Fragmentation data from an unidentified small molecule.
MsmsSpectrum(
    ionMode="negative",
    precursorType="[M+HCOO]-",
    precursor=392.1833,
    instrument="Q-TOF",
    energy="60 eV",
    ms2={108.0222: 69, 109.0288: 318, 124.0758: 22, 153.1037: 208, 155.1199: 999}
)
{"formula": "C18H25N3O4", "smiles": "CC(=O)NCC1CCN(C(=O)NCC2COc3ccccc3O2)CC1", "name": "N-[(2,3-dihydro-1,4-benzodioxin-2-yl)methyl]-4-(acetamidomethyl)piperidine-1-carboxamide"}
